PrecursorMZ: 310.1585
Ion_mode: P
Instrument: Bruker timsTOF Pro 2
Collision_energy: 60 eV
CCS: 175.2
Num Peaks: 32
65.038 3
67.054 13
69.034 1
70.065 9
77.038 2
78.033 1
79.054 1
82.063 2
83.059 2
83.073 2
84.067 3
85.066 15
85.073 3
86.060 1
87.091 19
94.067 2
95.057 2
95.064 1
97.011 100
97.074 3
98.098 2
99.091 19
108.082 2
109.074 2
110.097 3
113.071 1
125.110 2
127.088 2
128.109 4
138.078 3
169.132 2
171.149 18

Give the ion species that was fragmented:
[M+H]+
Which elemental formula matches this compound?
C15H23N3O2S
Any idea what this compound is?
4-[(oxolan-2-yl)methyl]-N-[(thiophen-2-yl)methyl]piperazine-1-carboxamide
Enter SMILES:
O=C(NCc1cccs1)N1CCN(CC2CCCO2)CC1
